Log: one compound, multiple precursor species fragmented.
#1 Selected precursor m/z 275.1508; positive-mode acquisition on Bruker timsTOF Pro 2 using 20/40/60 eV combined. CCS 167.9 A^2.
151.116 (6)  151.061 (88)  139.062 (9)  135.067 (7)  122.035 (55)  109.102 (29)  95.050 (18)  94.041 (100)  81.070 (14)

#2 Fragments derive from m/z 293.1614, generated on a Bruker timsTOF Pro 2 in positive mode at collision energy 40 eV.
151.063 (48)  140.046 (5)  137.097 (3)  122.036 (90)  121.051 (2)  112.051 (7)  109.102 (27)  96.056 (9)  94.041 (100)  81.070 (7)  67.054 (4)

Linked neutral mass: 292.1541 from 275.1508 as [M+H-H2O]+, 292.1541 from 293.1614 as [M+H]+
FORMULA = C14H20N4O3
FRAGMENTS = from the [M+H-H2O]+ precursor, 151.061 C6H7N4O+, 122.035 C5H4N3O+, 109.102 C8H13+, 95.050 C6H7O+, 94.041 C4H4N3+
SMILES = Nc1nccnc1C(=O)NCC(C(=O)O)C1CCCCC1
